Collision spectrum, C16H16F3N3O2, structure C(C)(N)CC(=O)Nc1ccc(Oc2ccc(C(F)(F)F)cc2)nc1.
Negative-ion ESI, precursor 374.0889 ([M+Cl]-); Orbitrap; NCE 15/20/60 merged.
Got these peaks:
108.0320,148
253.0579,216
338.1113,999 [C16H15F3N3O2-]
